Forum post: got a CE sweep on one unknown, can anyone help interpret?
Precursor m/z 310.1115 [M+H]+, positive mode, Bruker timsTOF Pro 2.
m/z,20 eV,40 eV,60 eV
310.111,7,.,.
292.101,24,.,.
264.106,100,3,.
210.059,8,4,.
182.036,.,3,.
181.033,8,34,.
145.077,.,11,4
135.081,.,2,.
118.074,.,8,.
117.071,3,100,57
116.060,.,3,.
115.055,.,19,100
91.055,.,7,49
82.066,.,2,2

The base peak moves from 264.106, C14H18NO2S+, at the lowest energy to 115.055, C9H7+, at the highest.
formula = C15H19NO4S
smiles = O=C(O)C1CCCN(S(=O)(=O)c2ccc3c(c2)CCC3)C1
